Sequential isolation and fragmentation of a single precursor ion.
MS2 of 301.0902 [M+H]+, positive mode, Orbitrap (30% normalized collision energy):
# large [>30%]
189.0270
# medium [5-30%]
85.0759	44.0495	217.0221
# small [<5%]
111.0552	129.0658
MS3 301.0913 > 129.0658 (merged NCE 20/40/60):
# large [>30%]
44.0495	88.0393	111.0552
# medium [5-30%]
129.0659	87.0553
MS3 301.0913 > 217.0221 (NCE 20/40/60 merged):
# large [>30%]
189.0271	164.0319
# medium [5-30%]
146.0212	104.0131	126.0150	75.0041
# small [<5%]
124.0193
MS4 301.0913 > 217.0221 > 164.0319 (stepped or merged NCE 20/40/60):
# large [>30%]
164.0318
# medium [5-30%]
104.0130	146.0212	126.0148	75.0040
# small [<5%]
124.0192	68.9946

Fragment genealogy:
C12H12F3N4O2+ -(C7H3F3N2)-> C5H9N2O2+
C12H12F3N4O2+ -(C4H8N2)-> C8H4F3N2O2+
1. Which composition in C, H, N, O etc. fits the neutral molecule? C12H11F3N4O2
2. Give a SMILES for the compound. CN(CCC#N)C(=O)C(=O)Nc1cc(C(F)(F)F)ccn1
